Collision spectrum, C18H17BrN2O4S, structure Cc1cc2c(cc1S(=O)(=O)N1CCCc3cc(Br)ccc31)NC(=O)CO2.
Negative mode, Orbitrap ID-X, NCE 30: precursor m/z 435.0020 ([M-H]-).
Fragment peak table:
strong (>30%): 161.047 226.016
medium (5-30%): 123.032 150.018 176.034 225.008 435.000
weak (<5%): 122.024 162.055 177.042
